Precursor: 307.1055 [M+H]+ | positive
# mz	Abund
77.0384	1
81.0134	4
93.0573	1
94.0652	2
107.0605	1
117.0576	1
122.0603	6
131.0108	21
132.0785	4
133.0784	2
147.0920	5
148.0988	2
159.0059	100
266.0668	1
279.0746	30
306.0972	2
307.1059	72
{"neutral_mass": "306.0980", "candidate_formulas": "C11H19FN4OS2 (-0.7 ppm), C16H13F3N2O (+0.7 ppm), C12H19ClF4O2 (-9.0 ppm); 53 CHNOPSFCl formulas within 10 ppm", "formula": "C16H13F3N2O", "smiles": "O=C(Nc1ccc2c(c1)CCCN2)c1ccc(F)c(F)c1F", "name": "2,3,4-trifluoro-N-(1,2,3,4-tetrahydroquinolin-6-yl)benzamide", "instrument": "Bruker timsTOF Pro 2", "collision_energy": "stepped 20/40/60 eV", "ccs": "175.4"}
